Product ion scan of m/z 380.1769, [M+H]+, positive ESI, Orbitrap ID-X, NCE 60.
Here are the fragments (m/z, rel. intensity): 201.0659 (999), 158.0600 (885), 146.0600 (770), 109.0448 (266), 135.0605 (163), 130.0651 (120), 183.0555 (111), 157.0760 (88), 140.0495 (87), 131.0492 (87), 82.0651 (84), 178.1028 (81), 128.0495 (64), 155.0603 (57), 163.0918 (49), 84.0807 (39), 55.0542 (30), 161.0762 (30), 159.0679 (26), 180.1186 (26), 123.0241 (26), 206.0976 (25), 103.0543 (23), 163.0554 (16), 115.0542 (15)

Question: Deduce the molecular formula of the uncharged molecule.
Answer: C22H22FN3O2
Question: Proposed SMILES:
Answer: O=C(NCc1c[nH]c(=O)c2ccccc12)N1CCCCC1c1ccc(F)cc1
